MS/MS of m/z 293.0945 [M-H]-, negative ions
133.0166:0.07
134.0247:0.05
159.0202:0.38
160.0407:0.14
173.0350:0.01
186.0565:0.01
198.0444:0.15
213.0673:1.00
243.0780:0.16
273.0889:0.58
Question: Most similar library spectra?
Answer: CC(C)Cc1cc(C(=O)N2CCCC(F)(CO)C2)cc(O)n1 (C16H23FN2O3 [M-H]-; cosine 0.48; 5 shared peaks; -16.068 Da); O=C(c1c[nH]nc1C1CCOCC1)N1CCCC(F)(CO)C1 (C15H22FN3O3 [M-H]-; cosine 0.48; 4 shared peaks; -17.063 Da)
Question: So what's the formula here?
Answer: C14H15FN2O4
Question: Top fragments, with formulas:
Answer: 273.0889 C14H13N2O4-; 213.0673 C12H9N2O2-; 159.0202 C8H3N2O2-
Question: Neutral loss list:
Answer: FH (hydrogen fluoride) to 273.0889
Question: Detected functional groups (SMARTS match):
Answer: amide; benzene ring
Question: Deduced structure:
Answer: c12ccc(C(=O)NC3(CF)CCOCC3)cc1[nH]c(=O)o2
Question: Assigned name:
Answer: N-[4-(fluoromethyl)oxan-4-yl]-2-oxo-2,3-dihydro-1,3-benzoxazole-5-carboxamide
Question: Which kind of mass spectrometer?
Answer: Bruker timsTOF Pro 2
Question: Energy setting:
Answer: 40 eV
Question: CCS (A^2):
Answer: 170.0
